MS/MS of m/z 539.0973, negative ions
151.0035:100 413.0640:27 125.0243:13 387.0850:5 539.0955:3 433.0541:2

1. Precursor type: [M-H]-
2. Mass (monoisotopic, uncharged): 540.1056
3. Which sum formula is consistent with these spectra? C30H20O10
4. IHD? 21
5. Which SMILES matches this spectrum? O=C1c2c(O)cc(O)cc2OC(c2ccc(O)cc2)C1c1c(O)cc(O)c2c(=O)cc(-c3ccc(O)cc3)oc12
6. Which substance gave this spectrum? Volkensiflavone
7. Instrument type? Orbitrap ID-X
8. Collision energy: 20% (normalized)
